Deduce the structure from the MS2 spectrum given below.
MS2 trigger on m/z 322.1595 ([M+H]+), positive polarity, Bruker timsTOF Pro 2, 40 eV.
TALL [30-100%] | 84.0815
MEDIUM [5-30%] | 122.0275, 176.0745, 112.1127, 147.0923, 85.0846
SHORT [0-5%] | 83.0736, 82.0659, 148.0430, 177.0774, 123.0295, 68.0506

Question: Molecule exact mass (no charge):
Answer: 321.1511
Question: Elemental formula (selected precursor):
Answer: C16H24N3O2S+
Question: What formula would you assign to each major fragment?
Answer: 176.0745 C7H14NO2S+, 147.0923 C9H11N2+, 122.0275 C3H8NO2S+, 84.0815 C5H10N+, 83.0736 C5H9N+
Question: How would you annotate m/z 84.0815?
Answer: C5H10N+
Question: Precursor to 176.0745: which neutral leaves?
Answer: C9H10N2
Question: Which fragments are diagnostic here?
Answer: 84.0815 = tetrahydropyridinium (piperidine type)
Question: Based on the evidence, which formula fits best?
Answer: C16H23N3O2S
Question: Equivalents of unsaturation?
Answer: 7
Question: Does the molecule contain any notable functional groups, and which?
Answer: sulfonamide, benzene ring, piperidine, imidazole
Question: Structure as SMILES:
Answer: C(C)c1nc2ccccc2n1C1CCCN(S(=O)(=O)CC)C1
